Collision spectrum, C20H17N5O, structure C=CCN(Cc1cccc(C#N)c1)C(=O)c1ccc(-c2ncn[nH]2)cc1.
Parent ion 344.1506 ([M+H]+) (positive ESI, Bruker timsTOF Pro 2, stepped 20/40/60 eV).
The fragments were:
89.0398 / 4 = C7H5+, 116.0507 / 23 = C8H6N+, 118.0539 / 4, 144.0570 / 6 = C8H6N3+, 145.0643 / 26 = C10H9O+, 157.0407 / 3 = C9H5N2O+, 172.0523 / 13 = C9H6N3O+, 213.0784 / 6 = C11H9N4O+, 302.1064 / 4 = C17H12N5O+, 344.1533 / 100 = C20H18N5O+
CCS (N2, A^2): 179.3
